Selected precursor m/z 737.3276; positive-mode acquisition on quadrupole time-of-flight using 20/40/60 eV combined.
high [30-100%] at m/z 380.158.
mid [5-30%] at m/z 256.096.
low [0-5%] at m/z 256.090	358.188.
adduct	[2M+Na]+
formula	C19H23N3O4
fragments	380.158 C19H23N3NaO4+
groups	amide, alcohol, piperidine, furan
smiles	O=C(c1ccoc1C1CC1)N1CCCC(O)(Cc2nc(C3CC3)no2)C1
